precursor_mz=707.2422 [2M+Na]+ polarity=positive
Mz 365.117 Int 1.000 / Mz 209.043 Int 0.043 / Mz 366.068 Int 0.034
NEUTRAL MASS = 342.1263
FORMULA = C16H18N6OS
INSTRUMENT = Bruker timsTOF Pro 2
COLLISION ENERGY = 20 eV
CCS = 254.5
